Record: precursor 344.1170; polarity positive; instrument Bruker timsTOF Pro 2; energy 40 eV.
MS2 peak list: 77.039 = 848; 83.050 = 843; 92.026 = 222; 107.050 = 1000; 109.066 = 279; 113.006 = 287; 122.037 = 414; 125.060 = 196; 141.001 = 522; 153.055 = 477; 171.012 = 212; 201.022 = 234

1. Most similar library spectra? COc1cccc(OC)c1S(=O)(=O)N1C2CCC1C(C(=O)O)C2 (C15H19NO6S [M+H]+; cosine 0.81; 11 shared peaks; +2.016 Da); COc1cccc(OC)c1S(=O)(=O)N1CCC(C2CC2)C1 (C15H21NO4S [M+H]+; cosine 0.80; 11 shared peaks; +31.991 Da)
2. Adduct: [M+H]+
3. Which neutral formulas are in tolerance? C15H21NO6S (+2.2 ppm), C21H14FN3O (-6.9 ppm), C15H22ClN3O2S (-7.0 ppm); 68 CHNOPSFCl formulas within 10 ppm
4. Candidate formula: C15H21NO6S
5. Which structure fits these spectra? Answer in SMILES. COc1cccc(OC)c1S(=O)(=O)N1CCOCC12CCOC2
